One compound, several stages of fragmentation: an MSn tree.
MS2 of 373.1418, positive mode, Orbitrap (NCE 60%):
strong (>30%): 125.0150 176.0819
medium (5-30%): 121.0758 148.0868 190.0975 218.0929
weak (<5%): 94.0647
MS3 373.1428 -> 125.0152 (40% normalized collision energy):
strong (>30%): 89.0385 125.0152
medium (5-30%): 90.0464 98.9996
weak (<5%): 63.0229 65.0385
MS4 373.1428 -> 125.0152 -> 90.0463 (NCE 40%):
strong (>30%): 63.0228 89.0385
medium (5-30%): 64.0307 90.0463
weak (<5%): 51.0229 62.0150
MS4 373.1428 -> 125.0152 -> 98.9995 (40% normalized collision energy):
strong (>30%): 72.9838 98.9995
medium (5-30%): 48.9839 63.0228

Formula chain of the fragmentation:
C19H22ClN4O2+ -(C12H16N4O2)-> C7H6Cl+ -(Cl)-> C7H6+
C19H22ClN4O2+ -(C12H16N4O2)-> C7H6Cl+ -(C2H2)-> C5H4Cl+
Q: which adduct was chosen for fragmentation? [M+H]+
Formula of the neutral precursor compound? C19H21ClN4O2
SMILES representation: Cc1nc2cc(=O)[nH]n2c(C)c1CCC(=O)N(C)Cc1ccc(Cl)cc1
